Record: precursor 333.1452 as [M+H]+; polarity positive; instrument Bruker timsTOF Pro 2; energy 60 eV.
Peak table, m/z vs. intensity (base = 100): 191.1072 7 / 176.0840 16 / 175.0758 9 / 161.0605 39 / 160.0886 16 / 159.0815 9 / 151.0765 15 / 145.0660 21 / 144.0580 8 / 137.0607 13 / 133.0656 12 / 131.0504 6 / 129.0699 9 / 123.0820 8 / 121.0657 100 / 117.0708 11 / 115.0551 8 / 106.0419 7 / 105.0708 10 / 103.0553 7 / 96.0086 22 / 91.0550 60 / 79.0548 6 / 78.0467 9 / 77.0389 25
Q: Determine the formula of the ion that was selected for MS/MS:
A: C17H21N2O5+
Q: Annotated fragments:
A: 161.0605 C10H9O2+; 121.0657 C8H9O+; 91.0550 C7H7+
Q: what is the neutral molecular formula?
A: C17H20N2O5
Q: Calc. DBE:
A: 9
Q: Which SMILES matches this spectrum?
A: COc1ccc(OC)c(C2CCCN2Cc2nc(C(=O)O)co2)c1
Q: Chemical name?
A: 2-{[2-(2,5-dimethoxyphenyl)pyrrolidin-1-yl]methyl}-1,3-oxazole-4-carboxylic acid
